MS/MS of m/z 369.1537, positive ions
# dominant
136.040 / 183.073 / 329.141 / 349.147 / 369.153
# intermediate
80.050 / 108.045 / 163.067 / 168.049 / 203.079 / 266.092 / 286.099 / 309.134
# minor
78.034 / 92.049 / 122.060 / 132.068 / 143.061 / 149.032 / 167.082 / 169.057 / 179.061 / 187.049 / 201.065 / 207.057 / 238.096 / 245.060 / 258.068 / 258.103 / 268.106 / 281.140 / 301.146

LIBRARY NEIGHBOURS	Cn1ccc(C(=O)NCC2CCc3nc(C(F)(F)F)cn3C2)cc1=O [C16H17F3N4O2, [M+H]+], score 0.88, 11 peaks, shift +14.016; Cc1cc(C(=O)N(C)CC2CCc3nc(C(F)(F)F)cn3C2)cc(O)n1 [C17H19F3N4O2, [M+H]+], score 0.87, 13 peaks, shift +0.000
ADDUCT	[M+H]+
CANDIDATE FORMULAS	C17H19F3N4O2 (+1.1 ppm), C13H24F4O7 (+1.7 ppm), C9H23F3N6O4S (+2.9 ppm); 87 CHNOPSFCl formulas within 10 ppm
FORMULA	C17H19F3N4O2
GROUPS	amide, pyridine, imidazole, trifluoromethyl
SMILES	CN(CC1CCc2nc(C(F)(F)F)cn2C1)C(=O)c1ccn(C)c(=O)c1
INSTRUMENT	Bruker timsTOF Pro 2
COLLISION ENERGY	20/40/60 eV combined
CCS	173.0
